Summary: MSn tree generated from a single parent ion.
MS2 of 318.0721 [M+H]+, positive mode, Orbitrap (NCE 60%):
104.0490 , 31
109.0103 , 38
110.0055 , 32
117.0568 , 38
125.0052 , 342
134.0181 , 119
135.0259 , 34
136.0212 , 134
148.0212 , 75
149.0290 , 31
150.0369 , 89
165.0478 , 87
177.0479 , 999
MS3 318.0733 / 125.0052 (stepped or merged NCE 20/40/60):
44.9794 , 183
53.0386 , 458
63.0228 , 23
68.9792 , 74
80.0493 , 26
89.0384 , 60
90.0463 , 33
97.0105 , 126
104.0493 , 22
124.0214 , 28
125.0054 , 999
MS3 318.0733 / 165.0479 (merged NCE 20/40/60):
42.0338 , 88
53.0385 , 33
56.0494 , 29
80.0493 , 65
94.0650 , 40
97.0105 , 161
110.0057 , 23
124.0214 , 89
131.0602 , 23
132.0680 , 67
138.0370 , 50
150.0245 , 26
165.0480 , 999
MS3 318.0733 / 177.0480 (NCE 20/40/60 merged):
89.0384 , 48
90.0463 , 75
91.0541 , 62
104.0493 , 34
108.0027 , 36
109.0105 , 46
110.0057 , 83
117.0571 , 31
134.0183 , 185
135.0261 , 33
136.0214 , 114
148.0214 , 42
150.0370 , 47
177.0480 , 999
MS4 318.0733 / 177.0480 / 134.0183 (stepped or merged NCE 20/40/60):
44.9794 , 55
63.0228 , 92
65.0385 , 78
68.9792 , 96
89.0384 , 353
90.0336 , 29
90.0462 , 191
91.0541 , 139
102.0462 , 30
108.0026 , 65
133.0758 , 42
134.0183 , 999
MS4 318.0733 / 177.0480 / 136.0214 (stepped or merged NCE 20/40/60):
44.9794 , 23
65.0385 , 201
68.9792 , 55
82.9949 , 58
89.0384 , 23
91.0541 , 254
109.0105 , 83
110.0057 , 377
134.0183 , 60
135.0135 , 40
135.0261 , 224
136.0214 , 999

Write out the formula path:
C15H16N3OS2+, minus C9H11N3S gives C6H5OS+
C15H16N3OS2+, minus C7H7NOS gives C8H9N2S+
C15H16N3OS2+, minus C6H7NOS gives C9H9N2S+, minus CH3N2 gives C8H6S+
C15H16N3OS2+, minus C6H7NOS gives C9H9N2S+, minus C2H3N gives C7H6NS+
Molecular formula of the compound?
C15H15N3OS2
Molecular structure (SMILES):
c1sc(C(=O)NCc2cc(-c3cccs3)nn2C)cc1C
